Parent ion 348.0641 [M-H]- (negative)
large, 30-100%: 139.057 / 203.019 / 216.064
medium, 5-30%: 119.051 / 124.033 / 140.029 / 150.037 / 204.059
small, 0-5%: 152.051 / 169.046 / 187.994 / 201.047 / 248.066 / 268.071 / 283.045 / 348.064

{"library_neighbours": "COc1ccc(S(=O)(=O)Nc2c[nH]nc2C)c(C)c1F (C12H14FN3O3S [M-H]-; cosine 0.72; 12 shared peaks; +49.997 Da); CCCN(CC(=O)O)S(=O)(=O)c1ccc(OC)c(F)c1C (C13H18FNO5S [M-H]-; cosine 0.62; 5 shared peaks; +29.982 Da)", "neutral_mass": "349.0708", "candidate_formulas": "C13H14F3N3O3S (+1.7 ppm), C10H21ClFN3O3S2 (+4.8 ppm), C8H17F2N5O4S2 (+6.8 ppm), C9H16ClF3N5O2P (+9.0 ppm); 105 CHNOPSFCl formulas within 10 ppm", "formula": "C13H14F3N3O3S", "smiles": "C(C(F)F)n1cc(NS(=O)(=O)c2ccc(OC)c(F)c2C)cn1", "instrument": "Bruker timsTOF Pro 2", "collision_energy": "40 eV", "ccs": "173.2"}
